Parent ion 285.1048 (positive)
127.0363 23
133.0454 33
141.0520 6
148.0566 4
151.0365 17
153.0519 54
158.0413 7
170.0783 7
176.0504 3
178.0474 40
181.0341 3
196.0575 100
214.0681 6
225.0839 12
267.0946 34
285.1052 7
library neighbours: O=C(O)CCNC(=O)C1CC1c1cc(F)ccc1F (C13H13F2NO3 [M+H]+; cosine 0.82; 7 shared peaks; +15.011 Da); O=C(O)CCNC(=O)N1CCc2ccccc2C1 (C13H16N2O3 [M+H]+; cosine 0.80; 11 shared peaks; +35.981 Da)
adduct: [M+H]+
candidate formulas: C13H14F2N2O3 (+1.0 ppm), C17H17O2P (+3.2 ppm), C8H18ClFN6S (-3.9 ppm), C7H15F2N6O2P (+4.6 ppm), C10H21ClN2O3S (+4.9 ppm); 31 CHNOPSFCl formulas within 10 ppm
formula: C13H14F2N2O3
fragments: 267.0946 C13H13F2N2O2+, 196.0575 C10H8F2NO+, 178.0474 C10H6F2N+, 153.0519 C9H7F2+, 127.0363 C7H5F2+
groups: carboxylic acid, urea, benzene ring, aryl fluoride
smiles: O=C(O)CCNC(=O)N1CCc2c(F)cc(F)cc2C1
instrument: Bruker timsTOF Pro 2
collision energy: stepped 20/40/60 eV
ccs: 163.2
